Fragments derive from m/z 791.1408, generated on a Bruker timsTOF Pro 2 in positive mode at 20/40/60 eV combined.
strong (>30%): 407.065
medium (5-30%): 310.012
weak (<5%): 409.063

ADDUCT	[2M+Na]+
FORMULA	C17H15F3N2O3S
PRECURSOR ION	C34H30F6N4NaO6S2+
FRAGMENTS	407.065 C17H15F3N2NaO3S+
